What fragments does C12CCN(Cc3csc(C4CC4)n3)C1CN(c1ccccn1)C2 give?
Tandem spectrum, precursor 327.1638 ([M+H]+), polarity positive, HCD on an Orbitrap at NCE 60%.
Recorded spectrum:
44.9791:44 68.0490:107 70.9946:485 94.0647:42 96.0804:43 107.0600:50 138.0368:999 173.1073:76
